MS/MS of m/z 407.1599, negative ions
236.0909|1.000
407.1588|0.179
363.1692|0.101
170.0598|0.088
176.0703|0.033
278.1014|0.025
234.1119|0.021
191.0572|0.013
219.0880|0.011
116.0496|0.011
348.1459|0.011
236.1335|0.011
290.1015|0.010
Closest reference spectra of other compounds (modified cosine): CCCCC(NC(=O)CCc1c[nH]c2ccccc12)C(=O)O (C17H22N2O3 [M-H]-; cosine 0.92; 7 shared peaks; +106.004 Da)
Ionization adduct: [M-H]-
Formula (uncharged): C23H24N2O5
State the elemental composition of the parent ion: C23H23N2O5-
Structure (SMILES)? COc1cc2c(cc1OC)CN(C(=O)CCc1c[nH]c3ccccc13)C(C(=O)O)C2
Instrument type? Orbitrap ID-X
Energy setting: 20% (normalized)
